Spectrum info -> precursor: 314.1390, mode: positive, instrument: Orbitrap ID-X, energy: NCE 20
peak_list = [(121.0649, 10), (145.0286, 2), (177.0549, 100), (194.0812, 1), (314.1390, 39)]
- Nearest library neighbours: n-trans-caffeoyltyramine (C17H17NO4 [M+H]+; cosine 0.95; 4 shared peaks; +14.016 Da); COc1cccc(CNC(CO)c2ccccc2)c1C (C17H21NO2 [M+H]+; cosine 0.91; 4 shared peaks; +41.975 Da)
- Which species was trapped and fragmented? [M+H]+
- What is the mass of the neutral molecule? 313.1314
- Chemical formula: C18H19NO4
- Groups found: amide; phenol; methoxy; benzene ring
- What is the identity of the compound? N-trans-Feruloyltyramine
- SMILES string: COc1cc(C=CC(=O)NCCc2ccc(O)cc2)ccc1O
- What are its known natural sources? Piper nigrum, Tinospora crispa, among others
